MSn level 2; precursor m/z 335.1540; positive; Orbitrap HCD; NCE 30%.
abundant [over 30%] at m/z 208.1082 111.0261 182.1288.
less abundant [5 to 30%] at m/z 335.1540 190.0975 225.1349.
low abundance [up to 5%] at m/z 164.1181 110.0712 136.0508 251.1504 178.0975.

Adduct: [M+H]+
Formula: C16H22N4O2S
Smiles: CC(NC(=O)Nc1cc(C2CCCOC2)nn1C)c1cccs1
